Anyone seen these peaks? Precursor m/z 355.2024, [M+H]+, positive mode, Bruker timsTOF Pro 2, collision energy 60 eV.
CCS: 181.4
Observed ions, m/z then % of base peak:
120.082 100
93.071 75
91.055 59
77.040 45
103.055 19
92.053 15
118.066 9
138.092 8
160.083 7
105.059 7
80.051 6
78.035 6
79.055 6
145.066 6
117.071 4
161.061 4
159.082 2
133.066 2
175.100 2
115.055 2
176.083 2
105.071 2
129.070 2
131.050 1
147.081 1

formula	C21H26N2O3
groups	amide; methoxy; benzene ring; pyridine
smiles	COc1cc2c(cc1OC)CCN(C(=O)c1ccc(C(C)C)cn1)CC2
